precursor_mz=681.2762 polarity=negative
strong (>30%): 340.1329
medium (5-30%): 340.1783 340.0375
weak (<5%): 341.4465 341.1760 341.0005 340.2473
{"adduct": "[2M-H]-", "formula": "C15H23N3O4S", "fragments": "340.1329 C15H22N3O4S-", "instrument": "Bruker timsTOF Pro 2", "collision_energy": "40 eV"}
